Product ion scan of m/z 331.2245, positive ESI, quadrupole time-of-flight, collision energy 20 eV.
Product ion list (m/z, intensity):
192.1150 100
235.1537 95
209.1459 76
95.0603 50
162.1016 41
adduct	[M+H]+
formula	C17H26N6O
smiles	CCN(Cc1cnn(C)c1)C(=O)C1CNCC1c1cnn(C)c1C
name	(3R,4S)-4-(1,5-dimethyl-1H-pyrazol-4-yl)-N-ethyl-N-[(1-methyl-1H-pyrazol-4-yl)methyl]pyrrolidine-3-carboxamide
